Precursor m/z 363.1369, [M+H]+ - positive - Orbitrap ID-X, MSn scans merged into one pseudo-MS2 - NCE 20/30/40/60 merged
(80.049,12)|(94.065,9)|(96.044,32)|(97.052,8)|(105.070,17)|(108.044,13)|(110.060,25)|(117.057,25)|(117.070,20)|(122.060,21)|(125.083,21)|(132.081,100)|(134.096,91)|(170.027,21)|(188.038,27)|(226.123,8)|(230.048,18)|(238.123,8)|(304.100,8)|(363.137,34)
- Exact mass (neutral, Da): 362.1300
- Which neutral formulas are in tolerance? C18H22N2O4S (-1.1 ppm), C26H18O2 (-2.9 ppm), C11H19FN8O3S (+3.1 ppm), C18H20ClFN4O (-3.7 ppm), C13H17F3N6O3 (-5.0 ppm); 55 CHNOPSFCl formulas within 5 ppm
- Top-ranked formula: C18H22N2O4S
- What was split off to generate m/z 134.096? C9H11NO4S
- Substructure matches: amide, sulfone, benzene ring
- Structure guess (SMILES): CC(=O)N1CC2(C1)C(C(=O)N1CCc3ccccc3C1)CCS2(=O)=O
